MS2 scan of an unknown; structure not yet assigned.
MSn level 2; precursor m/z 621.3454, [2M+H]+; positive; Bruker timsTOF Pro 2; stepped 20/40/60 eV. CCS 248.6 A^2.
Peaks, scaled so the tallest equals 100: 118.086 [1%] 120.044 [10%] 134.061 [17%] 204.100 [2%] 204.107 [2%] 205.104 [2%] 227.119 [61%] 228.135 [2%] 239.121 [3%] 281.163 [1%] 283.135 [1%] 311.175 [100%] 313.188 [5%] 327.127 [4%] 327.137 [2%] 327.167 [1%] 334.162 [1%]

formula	C19H22N2O2
name	N-methyl-3-[(oxan-4-yl)amino]-N-phenylbenzamide
smiles	CN(C(=O)c1cccc(NC2CCOCC2)c1)c1ccccc1
